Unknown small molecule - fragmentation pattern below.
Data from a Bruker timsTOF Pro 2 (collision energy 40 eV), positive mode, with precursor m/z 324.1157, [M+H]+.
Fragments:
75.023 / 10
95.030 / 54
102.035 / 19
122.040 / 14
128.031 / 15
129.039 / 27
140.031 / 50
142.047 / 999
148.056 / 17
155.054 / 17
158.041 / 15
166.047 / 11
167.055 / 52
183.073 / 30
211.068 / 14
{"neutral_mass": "323.1081", "formula": "C15H15F2N3O3", "rdbe": "9", "groups": "lactam, benzene ring, aryl fluoride", "smiles": "C1(n2nc(CCC)oc2=O)CCN(c2c(F)cccc2F)C1=O", "name": "3-[1-(2,6-difluorophenyl)-2-oxopyrrolidin-3-yl]-5-propyl-2,3-dihydro-1,3,4-oxadiazol-2-one"}
